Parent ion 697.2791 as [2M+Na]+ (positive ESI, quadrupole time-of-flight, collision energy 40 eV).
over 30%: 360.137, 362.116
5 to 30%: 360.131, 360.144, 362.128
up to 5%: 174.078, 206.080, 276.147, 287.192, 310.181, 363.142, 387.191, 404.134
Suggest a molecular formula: C16H23N3O3S
Determine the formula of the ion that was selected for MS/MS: C32H46N6NaO6S2+
Best-matching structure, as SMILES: O=C(c1ccccc1)N1CCN(S(=O)(=O)N2CCCCC2)CC1
